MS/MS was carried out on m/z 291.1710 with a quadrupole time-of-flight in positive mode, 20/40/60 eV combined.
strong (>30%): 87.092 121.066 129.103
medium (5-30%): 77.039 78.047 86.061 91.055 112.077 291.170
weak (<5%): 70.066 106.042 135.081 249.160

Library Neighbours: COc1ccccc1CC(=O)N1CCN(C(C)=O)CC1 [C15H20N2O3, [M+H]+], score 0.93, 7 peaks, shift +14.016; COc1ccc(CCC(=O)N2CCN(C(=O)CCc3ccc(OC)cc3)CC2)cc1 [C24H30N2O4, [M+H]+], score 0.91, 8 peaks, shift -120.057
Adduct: [M+H]+
Candidate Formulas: C16H22N2O3 (+2.3 ppm), C10H23N6O2P (+5.9 ppm), C14H19FN6 (-6.2 ppm), C16H22F4 (-7.0 ppm), C16H25ClF2 (+8.4 ppm); 14 CHNOPSFCl formulas within 10 ppm
Formula: C16H22N2O3
Groups: amide; methoxy; benzene ring; piperazine
Smiles: COc1ccc(CCC(=O)N2CCN(C(C)=O)CC2)cc1
